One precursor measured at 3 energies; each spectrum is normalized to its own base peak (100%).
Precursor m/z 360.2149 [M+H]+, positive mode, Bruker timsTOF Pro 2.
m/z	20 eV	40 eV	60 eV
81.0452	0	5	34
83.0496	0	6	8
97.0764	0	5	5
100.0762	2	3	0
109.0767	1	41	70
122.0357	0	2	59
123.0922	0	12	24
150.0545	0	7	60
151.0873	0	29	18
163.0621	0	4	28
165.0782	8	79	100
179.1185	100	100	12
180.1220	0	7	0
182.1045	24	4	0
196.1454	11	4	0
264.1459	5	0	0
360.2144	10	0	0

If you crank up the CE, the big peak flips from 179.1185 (C10H15N2O+) to 165.0782 (C7H9N4O+).
Fragments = 196.1454 C10H18N3O+, 182.1045 C7H12N5O+, 179.1185 C10H15N2O+, 165.0782 C7H9N4O+, 163.0621 C7H7N4O+, 151.0873 C8H11N2O+, 123.0922 C7H11N2+, 122.0357 C5H4N3O+
Formula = C17H25N7O2
Smiles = N(C(=O)NC1CCCOC1c1cnn(CC)c1)c1cnc(N(C)C)nc1
